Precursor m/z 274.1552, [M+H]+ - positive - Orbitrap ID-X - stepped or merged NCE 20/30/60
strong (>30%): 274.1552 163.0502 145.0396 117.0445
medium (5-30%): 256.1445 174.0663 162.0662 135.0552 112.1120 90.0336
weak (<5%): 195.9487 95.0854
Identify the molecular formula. C15H19N3O2. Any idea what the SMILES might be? O=C(NCC(O)C1CCCC1)c1cc2cccnc2[nH]1.
